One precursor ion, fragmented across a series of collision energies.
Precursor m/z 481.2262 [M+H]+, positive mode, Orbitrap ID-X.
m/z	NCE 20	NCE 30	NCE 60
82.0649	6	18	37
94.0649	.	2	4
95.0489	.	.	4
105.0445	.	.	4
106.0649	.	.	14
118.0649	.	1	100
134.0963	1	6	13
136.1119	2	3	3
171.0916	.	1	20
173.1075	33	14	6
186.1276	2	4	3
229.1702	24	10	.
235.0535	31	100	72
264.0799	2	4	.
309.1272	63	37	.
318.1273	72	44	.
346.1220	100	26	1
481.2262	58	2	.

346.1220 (C17H20N3O3S+) rules the low-energy spectrum, and 118.0649 (C8H8N+) rules the high-energy one.
Fragments: 346.1220 C17H20N3O3S+, 318.1273 C16H20N3O2S+, 235.0535 C11H11N2O2S+, 229.1702 C15H21N2+, 173.1075 C11H13N2+, 171.0916 C11H11N2+, 134.0963 C9H12N+, 118.0649 C8H8N+
Formula: C26H32N4O3S
Smiles: Cc1cc(C)c(NC(=O)C2CCN(S(=O)(=O)c3c(C)nn(-c4ccccc4)c3C)CC2)c(C)c1
Name: 1-[(3,5-DIMETHYL-1-PHENYL-1H-PYRAZOL-4-YL)SULFONYL]-N-(2,4,6-TRIMETHYLPHENYL)PIPERIDINE-4-CARBOXAMIDE
